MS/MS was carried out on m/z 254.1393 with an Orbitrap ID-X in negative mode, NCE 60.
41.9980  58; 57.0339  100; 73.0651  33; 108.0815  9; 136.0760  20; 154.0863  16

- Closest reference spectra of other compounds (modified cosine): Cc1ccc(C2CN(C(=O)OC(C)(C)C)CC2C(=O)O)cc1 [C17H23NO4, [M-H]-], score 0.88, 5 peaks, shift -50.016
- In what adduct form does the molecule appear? [M-H]-
- Formulas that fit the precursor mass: C11H23F2NOS (-1.0 ppm), C8H22ClN5O2 (+1.5 ppm), C13H21NO4 (-1.9 ppm), C14H22FNS (+3.4 ppm); 5 CHNOPSFCl formulas within 5 ppm
- What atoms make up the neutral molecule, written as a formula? C13H21NO4
- Assign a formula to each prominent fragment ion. 154.0863 C8H12NO2-; 136.0760 C8H10NO-; 108.0815 C7H10N-; 73.0651 C4H9O-; 57.0339 C3H5O-; 41.9980 CNO-
- Please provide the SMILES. C=CCC1(C(=O)O)CCCN1C(=O)OC(C)(C)C
